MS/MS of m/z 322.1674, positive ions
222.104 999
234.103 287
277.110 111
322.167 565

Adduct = [M+H]+
Formula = C18H19N5O
Name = 3-ethyl-1-{[1-phenyl-3-(pyridin-4-yl)-1H-pyrazol-4-yl]methyl}urea
Smiles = CCNC(=O)NCc1cn(-c2ccccc2)nc1-c1ccncc1
Instrument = Bruker timsTOF Pro 2
Collision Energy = 20 eV
Ccs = 184.8
